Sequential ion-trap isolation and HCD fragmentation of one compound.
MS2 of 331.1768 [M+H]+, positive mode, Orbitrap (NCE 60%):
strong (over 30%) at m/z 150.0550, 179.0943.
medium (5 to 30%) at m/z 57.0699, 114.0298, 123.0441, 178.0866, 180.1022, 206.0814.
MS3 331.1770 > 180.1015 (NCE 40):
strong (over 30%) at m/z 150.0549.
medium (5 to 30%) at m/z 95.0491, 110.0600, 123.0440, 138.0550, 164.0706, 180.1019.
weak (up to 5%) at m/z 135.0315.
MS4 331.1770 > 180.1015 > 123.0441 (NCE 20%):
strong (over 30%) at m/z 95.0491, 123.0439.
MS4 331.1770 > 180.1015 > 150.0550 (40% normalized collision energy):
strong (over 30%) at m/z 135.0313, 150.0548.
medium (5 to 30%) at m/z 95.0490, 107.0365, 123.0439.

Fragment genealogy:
C17H23N4O3+ -(C7H9N3O)-> C10H14NO2+ -(C3H7N)-> C7H7O2+
C17H23N4O3+ -(C7H9N3O)-> C10H14NO2+ -(C2H6)-> C8H8NO2+
FORMULA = C17H22N4O3
SMILES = COc1ccc2c(c1)N(C(=O)c1ncn(C(C)(C)C)n1)CC(C)O2
NAME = 4-(1-tert-butyl-1H-1,2,4-triazole-3-carbonyl)-6-methoxy-2-methyl-3,4-dihydro-2H-1,4-benzoxazine
